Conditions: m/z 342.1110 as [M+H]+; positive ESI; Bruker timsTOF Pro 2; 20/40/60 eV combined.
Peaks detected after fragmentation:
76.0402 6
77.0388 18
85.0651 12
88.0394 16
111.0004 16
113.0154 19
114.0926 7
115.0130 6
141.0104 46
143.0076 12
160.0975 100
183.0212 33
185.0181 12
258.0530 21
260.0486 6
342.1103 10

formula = C16H20ClNO5
smiles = c1cccc(Cl)c1OCCC(=O)N(CC(=O)O)C1CCOCC1
name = 2-[3-(2-chlorophenoxy)-N-(oxan-4-yl)propanamido]acetic acid
